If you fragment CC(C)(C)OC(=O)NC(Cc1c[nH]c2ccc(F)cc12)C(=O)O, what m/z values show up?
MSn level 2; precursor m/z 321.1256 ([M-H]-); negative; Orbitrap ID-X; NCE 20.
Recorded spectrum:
S, over 30% | 247.0515
M, 5 to 30% | 100.0034 [C3H2NO3-] / 204.0457
W, up to 5% | 160.0561 [C10H7FN-] / 203.0617
